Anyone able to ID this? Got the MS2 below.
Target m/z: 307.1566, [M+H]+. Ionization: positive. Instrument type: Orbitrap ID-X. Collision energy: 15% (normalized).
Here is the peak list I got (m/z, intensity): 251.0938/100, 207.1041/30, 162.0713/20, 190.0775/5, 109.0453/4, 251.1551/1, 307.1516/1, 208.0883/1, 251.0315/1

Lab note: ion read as [M+H]+, so M = 307.1566 - 1.0073 = 306.1493 Da.
A 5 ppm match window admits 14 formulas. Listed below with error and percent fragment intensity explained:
C15H19FN4O2 +0.4 ppm, 100%
C16H23N2O2P -1.3 ppm, 85%
C8H19FN10S -1.8 ppm, 65%
C14H26O5S -2.5 ppm, 93%
C18H18N4O +4.1 ppm, 85%
m/z 190.0775 cannot arise from C14H26O5S, but from C15H19FN4O2 it is readily C10H9FN3+.
Fragment-based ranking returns C15H19FN4O2; error = +0.4 ppm, RDBE = 8.
Which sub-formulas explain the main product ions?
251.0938 C11H12FN4O2+, loss of butene (C4H8)
207.1041 C10H12FN4+, loss of a Boc group, as isobutene + CO2 (C5H8O2)
190.0775 C10H9FN3+, loss of C5H11NO2
109.0453 C7H6F+, loss of C8H14N4O2; fluorobenzyl
Fragment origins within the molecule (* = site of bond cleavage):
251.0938 *OC(=O)NCc1cn(Cc2ccccc2F)nn1
207.1041 *NCc1cn(Cc2ccccc2F)nn1
190.0775 *Cc1cn(Cc2ccccc2F)nn1
109.0453 *Cc1ccccc1F
ID: CC(C)(C)OC(=O)NCc1cn(Cc2ccccc2F)nn1  FORMULA: C15H19FN4O2
